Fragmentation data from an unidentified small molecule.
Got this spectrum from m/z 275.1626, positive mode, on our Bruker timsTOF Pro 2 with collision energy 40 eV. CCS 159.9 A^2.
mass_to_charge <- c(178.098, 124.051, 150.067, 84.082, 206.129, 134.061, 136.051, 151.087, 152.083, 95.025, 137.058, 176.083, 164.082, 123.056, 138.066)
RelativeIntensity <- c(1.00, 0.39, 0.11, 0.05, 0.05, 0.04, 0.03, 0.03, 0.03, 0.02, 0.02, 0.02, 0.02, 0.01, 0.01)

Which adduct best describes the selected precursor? [M+H]+. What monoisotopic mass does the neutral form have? 274.1542. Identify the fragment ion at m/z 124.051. C5H6N3O+. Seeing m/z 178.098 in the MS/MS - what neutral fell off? C4H7N3. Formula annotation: C13H18N6O. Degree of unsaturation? 8. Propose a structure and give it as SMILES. CCOc1cc(N2CCC(n3ccnn3)CC2)ncn1.
